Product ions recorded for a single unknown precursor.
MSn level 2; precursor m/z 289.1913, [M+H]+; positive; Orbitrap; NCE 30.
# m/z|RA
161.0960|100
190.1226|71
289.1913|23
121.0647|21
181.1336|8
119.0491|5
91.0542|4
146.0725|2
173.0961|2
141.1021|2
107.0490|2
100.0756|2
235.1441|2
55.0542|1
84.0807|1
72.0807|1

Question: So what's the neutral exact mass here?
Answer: 288.1838
Question: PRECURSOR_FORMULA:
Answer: C17H25N2O2+
Question: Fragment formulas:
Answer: 190.1226 C12H16NO+; 181.1336 C10H17N2O+; 161.0960 C11H13O+; 121.0647 C8H9O+; 119.0491 C8H7O+
Question: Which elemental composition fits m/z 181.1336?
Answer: C10H17N2O+
Question: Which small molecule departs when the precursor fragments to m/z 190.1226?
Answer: C5H9NO
Question: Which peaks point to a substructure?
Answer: 91.0542 = benzyl/tropylium
Question: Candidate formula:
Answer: C17H24N2O2
Question: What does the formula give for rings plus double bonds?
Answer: 7
Question: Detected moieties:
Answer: amide, methoxy, tertiary amine, benzene ring, pyrrolidine
Question: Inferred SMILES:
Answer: COc1ccccc1C1CCCN1CC(=O)NCC1CC1
